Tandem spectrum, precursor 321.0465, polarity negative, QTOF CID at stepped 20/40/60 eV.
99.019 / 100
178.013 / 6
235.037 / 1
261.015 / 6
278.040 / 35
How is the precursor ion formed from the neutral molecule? [M-H]-. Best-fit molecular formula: C13H11FN4O3S. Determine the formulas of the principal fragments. 278.040 C12H9FN3O2S-; 261.015 C12H6FN2O2S-; 178.013 C9H5FNS-; 99.019 C3H3N2O2-. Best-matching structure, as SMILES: NC(=O)C(NC(=O)c1cnc(-c2ccccc2F)s1)C(N)=O.
